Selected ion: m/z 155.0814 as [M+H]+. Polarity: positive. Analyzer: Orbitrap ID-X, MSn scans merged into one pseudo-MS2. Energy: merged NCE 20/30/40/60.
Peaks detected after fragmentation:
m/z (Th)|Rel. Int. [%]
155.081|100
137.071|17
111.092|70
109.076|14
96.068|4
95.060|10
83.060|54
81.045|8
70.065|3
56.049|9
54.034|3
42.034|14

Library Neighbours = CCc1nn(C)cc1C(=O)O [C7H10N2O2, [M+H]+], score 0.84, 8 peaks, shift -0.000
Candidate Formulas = C7H10N2O2 (-0.7 ppm)
Formula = C7H10N2O2
Precursor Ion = C7H11N2O2+
Neutral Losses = H2O (water) to 137.071; CO2 (carbon dioxide) to 111.092; CH2O2 (formic acid (or H2O + CO)) to 109.076
Groups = carboxylic acid, pyrazole
Smiles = CCc1c(C(=O)O)cnn1C
